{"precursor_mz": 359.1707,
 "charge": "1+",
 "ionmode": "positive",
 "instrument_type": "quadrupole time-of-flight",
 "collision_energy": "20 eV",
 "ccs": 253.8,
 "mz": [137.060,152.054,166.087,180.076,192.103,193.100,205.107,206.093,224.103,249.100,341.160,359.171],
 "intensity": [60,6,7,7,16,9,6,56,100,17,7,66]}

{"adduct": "[M+H]+", "candidate_formulas": "C20H29Cl2F (+1.1 ppm), C18H22N4O4 (-1.9 ppm), C17H30Cl2F2O (-2.1 ppm), C11H28ClN6O3P (-4.1 ppm), C14H32ClN2O2PS (+6.6 ppm); 67 CHNOPSFCl formulas within 10 ppm", "formula": "C18H22N4O4", "precursor_ion": "C18H23N4O4+", "fragments": "249.100 C11H13N4O3+, 206.093 C10H12N3O2+, 192.103 C11H14NO2+, 180.076 C8H10N3O2+, 137.060 C8H9O2+", "smiles": "CCc1cc(C)c(C(=O)N2CC(N3CC(c4nc(C)no4)CC3=O)C2)o1", "name": "1-[1-(5-ethyl-3-methylfuran-2-carbonyl)azetidin-3-yl]-4-(3-methyl-1,2,4-oxadiazol-5-yl)pyrrolidin-2-one"}
